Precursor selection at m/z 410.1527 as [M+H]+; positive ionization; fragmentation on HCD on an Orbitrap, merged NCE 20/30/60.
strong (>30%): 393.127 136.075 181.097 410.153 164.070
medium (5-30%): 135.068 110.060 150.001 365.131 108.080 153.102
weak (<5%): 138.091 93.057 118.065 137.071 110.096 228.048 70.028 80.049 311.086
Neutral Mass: 409.1460
Precursor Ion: C22H24N3O3S+
Fragments: 393.127 C22H21N2O3S+, 181.097 C9H13N2O2+, 136.075 C8H10NO+
Formula: C22H23N3O3S
Rdbe: 13
Groups: amide; imide; tertiary amine; benzene ring; piperidine
Smiles: NC(=O)C1CCN(C2CC(=O)N(c3ccccc3Sc3ccccc3)C2=O)CC1
